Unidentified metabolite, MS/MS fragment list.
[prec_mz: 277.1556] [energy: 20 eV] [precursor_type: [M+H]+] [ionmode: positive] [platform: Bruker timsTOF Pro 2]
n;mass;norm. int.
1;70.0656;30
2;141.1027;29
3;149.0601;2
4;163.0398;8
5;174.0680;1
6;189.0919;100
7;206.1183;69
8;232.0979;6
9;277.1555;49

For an [M+H]+ ion, the uncharged species has mass 277.1556 - 1.0073 = 276.1483 Da.
15 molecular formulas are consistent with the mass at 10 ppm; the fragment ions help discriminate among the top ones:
C8H20N8OS +0.9 ppm, 70%
C15H20N2O3 +3.4 ppm, 100%
C10H21ClN6O +6.5 ppm, 93%
C9H21N6O2P +7.1 ppm, 93%
C8H17FN8O2 +9.0 ppm, 94%
Since C15H20N2O3 explains more fragment intensity than any rival, it was chosen (+3.4 ppm, RDBE 7).
Fragment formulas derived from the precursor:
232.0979 C13H14NO3+, loss of dimethylamine or ethylamine (C2H7N)
206.1183 C12H16NO2+, loss of C3H5NO
189.0919 C12H13O2+, loss of C3H8N2O
141.1027 C7H13N2O+, loss of C8H8O2
70.0656 C4H8N+, loss of C11H13NO3; pyrrolinium (proline/pyrrolidine immonium)
Cleaved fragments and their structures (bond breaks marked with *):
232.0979 *C(=O)N1CCCC1c1cccc2c1OCCO2
206.1183 *N1CCCC1c1cccc2c1OCCO2
189.0919 *CCCC(*)c1cccc2c1OCCO2
141.1027 *C1CCCN1C(=O)NCC
Answer: C15H20N2O3, CCNC(=O)N1CCCC1c1cccc2c1OCCO2
